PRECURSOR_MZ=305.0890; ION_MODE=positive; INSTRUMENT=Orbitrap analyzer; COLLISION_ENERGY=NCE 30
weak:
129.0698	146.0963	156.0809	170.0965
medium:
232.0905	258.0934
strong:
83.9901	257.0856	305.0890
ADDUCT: [M+H]+
FORMULA: C14H16N4S2
GROUPS: thioether; benzene ring
SMILES: CSCc1nnc2sc(CCCc3ccccc3)nn12
